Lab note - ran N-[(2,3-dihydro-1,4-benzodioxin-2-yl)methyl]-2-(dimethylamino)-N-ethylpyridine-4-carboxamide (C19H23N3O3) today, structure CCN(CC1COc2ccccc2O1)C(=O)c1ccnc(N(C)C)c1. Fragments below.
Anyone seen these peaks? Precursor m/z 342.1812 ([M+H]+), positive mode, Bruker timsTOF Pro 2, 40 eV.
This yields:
#m/z,Height,assignment
94.0660,10,C6H8N+
121.0768,19,C7H9N2+
122.0844,21,C7H10N2+
123.0919,8,C7H11N2+
149.0714,23,C8H9N2O+
151.0871,7,C8H11N2O+
151.1236,13,
164.1191,3,C9H14N3+
178.0980,5,C9H12N3O+
192.1142,9,C10H14N3O+
206.1295,4,C11H16N3O+
206.1658,13,C12H20N3+
234.1606,100,C13H20N3O+
342.1824,28,C19H24N3O3+
CCS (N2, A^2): 175.1
